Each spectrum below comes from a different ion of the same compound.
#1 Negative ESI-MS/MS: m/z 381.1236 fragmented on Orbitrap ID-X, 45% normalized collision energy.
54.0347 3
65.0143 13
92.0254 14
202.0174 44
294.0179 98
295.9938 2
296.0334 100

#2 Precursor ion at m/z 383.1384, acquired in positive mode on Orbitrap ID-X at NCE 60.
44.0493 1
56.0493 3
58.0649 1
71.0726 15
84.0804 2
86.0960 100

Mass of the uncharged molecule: 382.1309 from 381.1236 as [M-H]-; 382.1311 from 383.1384 as [M+H]+.
{"formula": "C19H19ClN6O", "fragments": "from the [M-H]- precursor, 296.0334 C14H7ClN5O-, 294.0179 C14H5ClN5O-, 92.0254 C4H2N3-", "class": "Organoheterocyclic compounds / Isoquinolines and derivatives", "smiles": "CC(CN(C)C)Oc1nc(Nc2cc3cccc(Cl)c3cn2)cnc1C#N"}
